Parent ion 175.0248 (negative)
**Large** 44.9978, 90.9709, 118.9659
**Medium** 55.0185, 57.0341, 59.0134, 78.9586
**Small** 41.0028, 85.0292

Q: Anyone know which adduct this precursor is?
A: [M-H]-
Q: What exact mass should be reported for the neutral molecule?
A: 176.0321
Q: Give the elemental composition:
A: C6H8O6
Q: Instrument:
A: Orbitrap ID-X
Q: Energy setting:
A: 60% (normalized)
